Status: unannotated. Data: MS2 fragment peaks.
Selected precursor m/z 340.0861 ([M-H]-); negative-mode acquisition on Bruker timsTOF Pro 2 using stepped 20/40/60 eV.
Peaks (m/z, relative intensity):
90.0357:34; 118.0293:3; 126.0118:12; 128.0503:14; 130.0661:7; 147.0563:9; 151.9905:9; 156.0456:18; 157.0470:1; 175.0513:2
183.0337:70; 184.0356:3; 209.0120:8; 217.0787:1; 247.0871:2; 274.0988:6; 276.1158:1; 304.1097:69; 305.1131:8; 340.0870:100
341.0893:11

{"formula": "C18H16ClN3O2", "smiles": "[nH]1cc(CC(=O)Nc2cc(C(=O)NC)ccc2Cl)c2ccccc12"}
